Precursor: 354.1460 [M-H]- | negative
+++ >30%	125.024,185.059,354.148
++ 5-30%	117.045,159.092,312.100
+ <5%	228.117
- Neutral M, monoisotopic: 355.1532
- Neutral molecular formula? C19H21N3O4
- Identify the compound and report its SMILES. COC(=O)c1coc(C(=O)NC(C)c2nc3ccccc3n2C(C)C)c1
- Instrument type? Bruker timsTOF Pro 2
- Energy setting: 20 eV
- CCS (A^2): 193.0
